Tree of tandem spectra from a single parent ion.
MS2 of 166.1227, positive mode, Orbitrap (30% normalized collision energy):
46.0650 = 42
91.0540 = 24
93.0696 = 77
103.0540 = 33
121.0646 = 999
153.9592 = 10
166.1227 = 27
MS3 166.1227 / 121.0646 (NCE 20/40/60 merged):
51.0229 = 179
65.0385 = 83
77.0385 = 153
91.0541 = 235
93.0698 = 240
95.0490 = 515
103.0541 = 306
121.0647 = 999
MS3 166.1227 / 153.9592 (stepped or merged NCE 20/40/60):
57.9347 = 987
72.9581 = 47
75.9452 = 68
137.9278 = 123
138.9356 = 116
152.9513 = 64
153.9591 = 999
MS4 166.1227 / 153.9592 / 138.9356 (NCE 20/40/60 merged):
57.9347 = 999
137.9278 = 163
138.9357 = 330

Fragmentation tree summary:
C10H16NO+, minus C2H7N gives C8H9O+
adduct: [M+H]+
formula: C10H15NO
class: Benzenoids > Benzene and substituted derivatives > Phenethylamines
smiles: c1(CCN(C)C)ccc(O)cc1
name: Hordenine
